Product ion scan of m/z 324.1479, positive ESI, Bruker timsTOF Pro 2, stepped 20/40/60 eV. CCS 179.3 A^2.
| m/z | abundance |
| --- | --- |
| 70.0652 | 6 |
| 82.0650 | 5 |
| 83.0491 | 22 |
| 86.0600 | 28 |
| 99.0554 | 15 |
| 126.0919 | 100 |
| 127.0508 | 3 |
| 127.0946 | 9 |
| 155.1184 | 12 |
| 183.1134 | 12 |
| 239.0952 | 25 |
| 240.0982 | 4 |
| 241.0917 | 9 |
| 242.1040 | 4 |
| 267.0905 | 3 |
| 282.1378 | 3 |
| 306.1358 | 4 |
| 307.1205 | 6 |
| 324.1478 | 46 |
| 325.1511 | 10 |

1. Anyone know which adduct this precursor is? [M+H]+
2. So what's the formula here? C16H22ClN3O2
3. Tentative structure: c1cc(Cl)cc(C)c1NC(=O)CN1CCNC(=O)CC1(C)C
